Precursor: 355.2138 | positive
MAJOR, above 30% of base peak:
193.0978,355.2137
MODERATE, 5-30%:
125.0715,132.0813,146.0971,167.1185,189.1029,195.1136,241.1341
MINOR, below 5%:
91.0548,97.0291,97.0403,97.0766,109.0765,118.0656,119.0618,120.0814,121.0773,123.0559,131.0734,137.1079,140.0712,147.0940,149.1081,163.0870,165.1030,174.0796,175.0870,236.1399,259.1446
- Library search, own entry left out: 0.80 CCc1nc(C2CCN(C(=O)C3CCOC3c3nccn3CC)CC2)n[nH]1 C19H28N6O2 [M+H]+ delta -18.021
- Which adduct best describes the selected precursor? [M+H]+
- Calc. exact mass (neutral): 354.2056
- what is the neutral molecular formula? C20H26N4O2
- Precursor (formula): C20H27N4O2+
- Inferred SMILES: CCn1ccnc1C1OCCC1C(=O)N1CCN(C)c2ccccc2C1
- Structure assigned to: 4-[(2R,3R)-2-(1-ethyl-1H-imidazol-2-yl)oxolane-3-carbonyl]-1-methyl-2,3,4,5-tetrahydro-1H-1,4-benzodiazepine
- MS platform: Bruker timsTOF Pro 2
- Collision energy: stepped 20/40/60 eV
- Collision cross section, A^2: 179.7
